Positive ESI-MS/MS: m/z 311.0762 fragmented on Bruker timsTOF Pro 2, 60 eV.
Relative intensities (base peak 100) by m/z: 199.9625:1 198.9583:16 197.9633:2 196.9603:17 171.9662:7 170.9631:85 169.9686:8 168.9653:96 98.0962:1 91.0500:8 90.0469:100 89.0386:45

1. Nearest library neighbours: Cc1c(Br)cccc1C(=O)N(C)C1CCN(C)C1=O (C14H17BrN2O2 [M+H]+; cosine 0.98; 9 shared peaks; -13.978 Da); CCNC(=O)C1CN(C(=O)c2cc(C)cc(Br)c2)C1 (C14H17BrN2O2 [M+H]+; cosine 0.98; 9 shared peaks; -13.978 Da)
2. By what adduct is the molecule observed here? [M+H]+
3. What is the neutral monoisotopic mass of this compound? 310.0681
4. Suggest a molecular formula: C14H19BrN2O
5. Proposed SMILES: Cc1c(Br)cccc1C(=O)NCC1CCCNC1
